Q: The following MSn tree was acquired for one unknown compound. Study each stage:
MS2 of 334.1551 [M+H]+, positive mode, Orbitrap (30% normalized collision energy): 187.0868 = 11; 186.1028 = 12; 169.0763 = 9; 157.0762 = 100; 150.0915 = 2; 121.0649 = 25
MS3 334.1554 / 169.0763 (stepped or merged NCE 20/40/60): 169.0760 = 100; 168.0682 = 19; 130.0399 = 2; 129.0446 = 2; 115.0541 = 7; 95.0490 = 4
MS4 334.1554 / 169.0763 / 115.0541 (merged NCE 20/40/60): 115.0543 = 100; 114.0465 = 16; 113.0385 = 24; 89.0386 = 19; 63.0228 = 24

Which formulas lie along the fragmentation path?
C20H20N3O2+, minus C9H11NO2 gives C11H9N2+, minus C2H2N2 gives C9H7+
Q: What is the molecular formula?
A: C20H19N3O2
Q: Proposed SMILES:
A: COc1ccc(CC(=O)N2CC(c3cnc4ccccc4n3)C2)cc1
